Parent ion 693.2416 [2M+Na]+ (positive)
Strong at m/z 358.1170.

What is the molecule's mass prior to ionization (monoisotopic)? 335.1270. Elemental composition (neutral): C19H17N3O3. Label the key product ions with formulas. 358.1170 C19H17N3NaO3+. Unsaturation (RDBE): 13. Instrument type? Bruker timsTOF Pro 2. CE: 20 eV. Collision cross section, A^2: 270.2.
